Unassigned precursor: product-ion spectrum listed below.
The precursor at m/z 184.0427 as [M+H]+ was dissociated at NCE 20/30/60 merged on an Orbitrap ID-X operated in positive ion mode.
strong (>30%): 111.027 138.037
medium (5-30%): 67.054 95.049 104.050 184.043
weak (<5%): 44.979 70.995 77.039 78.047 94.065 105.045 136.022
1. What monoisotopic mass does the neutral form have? 183.0354
2. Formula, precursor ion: C8H10NO2S+
3. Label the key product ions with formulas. 138.037 C7H8NS+; 111.027 C6H7S+; 67.054 C5H7+
4. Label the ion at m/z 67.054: C5H7+
5. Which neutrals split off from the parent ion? CH2O2 (formic acid (or H2O + CO)) to 138.037
6. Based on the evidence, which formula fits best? C8H9NO2S
7. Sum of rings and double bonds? 5
8. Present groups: carboxylic acid; thiazole
9. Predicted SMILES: O=C(O)C1CCCc2scnc21
